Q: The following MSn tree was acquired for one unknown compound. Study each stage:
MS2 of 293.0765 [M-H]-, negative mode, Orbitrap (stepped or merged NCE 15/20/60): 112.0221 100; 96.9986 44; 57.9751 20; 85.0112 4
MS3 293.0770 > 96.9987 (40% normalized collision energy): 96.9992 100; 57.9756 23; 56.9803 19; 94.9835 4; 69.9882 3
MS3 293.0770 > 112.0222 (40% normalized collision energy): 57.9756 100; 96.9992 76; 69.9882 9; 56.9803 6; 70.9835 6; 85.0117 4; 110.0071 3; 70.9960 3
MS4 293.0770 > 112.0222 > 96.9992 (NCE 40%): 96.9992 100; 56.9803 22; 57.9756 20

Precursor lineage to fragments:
C14H14FN2O2S- -(C10H11FNO2)-> C4H3NS-
C14H14FN2O2S- -(C9H8FNO2)-> C5H6NS- -(CH3)-> C4H3NS-
Formula	C14H15FN2O2S
Smiles	Cc1ncc(CN(C)C(C(=O)O)c2ccccc2F)s1
